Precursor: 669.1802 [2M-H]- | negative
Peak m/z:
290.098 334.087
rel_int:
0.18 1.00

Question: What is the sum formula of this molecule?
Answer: C15H17N3O4S
Question: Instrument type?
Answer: Bruker timsTOF Pro 2
Question: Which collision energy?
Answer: 40 eV
Question: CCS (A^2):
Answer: 242.9
